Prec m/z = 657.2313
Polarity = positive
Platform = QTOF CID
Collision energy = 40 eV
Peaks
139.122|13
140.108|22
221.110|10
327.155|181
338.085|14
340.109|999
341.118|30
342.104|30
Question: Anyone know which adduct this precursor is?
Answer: [2M+Na]+
Question: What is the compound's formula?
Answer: C16H19N3O2S
Question: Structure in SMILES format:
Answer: CC(C)CNC(=O)C1CSCN1C(=O)c1cccc(C#N)c1
Question: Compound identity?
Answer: 3-(3-cyanobenzoyl)-N-(2-methylpropyl)-1,3-thiazolidine-4-carboxamide
